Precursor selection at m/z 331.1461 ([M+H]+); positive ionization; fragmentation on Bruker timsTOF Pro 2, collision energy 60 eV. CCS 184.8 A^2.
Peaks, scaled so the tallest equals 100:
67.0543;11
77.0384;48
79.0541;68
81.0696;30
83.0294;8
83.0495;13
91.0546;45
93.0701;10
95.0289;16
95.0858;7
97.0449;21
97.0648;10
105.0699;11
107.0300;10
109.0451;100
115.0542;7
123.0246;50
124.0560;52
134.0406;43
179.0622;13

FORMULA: C18H19FN2O3
SMILES: O=C(Nc1cc(-c2ccccc2F)on1)C1CC1C1CCOCC1
